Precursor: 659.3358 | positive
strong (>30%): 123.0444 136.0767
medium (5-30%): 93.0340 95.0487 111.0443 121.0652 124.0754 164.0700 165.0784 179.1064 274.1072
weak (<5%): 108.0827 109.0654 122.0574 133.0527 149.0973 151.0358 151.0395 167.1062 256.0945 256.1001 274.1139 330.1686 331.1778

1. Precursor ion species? [2M+H]+
2. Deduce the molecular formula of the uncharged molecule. C19H23NO4
3. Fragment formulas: 136.0767 C8H10NO+; 123.0444 C7H7O2+; 111.0443 C6H7O2+
4. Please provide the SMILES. COc1ccc(NC(=O)COc2cccc(OCC(C)C)c2)cc1
5. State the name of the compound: N-(4-methoxyphenyl)-2-[3-(2-methylpropoxy)phenoxy]acetamide
6. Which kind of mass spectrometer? Bruker timsTOF Pro 2
7. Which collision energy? 60 eV
8. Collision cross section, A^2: 269.2
